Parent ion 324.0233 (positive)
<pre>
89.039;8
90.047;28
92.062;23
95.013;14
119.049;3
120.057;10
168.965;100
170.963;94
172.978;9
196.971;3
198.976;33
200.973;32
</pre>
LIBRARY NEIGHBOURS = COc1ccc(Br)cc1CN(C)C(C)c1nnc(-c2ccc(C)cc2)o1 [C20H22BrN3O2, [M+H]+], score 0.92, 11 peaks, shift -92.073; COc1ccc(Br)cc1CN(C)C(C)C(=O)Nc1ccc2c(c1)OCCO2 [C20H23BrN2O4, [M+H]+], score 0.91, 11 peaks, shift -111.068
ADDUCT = [M+H]+
NEUTRAL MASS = 323.0157
FORMULA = C14H14BrNO3
FRAGMENTS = 198.976 C8H8BrO+; 168.965 C7H6Br+; 95.013 C5H3O2+; 92.062 C7H8+; 90.047 C7H6+
RDBE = 8
SMILES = COc1ccc(Br)cc1CN(C)C(=O)c1ccco1
NAME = N-[(5-bromo-2-methoxyphenyl)methyl]-N-methylfuran-2-carboxamide
INSTRUMENT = Bruker timsTOF Pro 2
COLLISION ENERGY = 40 eV
CCS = 161.6
